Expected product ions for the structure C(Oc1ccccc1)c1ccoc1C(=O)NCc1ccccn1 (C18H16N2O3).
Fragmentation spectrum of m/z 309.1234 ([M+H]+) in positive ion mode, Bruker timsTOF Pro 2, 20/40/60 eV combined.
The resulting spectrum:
30-100%	215.083 [C12H11N2O2+]; 92.050 [C6H6N+]
5-30%	197.072 [C12H9N2O+]; 309.124 [C18H17N2O3+]; 109.029 [C6H5O2+]; 201.055 [C12H9O3+]; 169.076 [C11H9N2+]
